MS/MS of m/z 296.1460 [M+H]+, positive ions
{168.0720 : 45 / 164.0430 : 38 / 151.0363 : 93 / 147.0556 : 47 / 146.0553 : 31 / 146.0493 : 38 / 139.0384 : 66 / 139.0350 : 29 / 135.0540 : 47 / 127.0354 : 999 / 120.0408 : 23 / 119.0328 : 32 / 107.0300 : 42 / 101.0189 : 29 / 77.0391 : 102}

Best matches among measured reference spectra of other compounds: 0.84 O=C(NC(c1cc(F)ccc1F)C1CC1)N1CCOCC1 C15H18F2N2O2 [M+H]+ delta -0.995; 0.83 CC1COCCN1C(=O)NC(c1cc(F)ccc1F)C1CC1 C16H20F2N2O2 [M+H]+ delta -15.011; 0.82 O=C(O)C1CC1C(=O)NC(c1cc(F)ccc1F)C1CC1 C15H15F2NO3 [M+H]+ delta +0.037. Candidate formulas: C16H19F2NO2 (+1.1 ppm), C6H17F4N7O2 (+2.5 ppm), C13H20F3NO3 (-2.7 ppm), C13H26ClNO2S (+4.9 ppm), C10H22ClN5O3 (-8.1 ppm); 21 CHNOPSFCl formulas within 10 ppm. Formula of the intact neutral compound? C16H19F2NO2. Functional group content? amide; benzene ring; aryl fluoride. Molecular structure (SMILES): O=C(CC1CCOC1)NC(c1cc(F)ccc1F)C1CC1. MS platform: Bruker timsTOF Pro 2. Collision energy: 60 eV. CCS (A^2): 167.5.
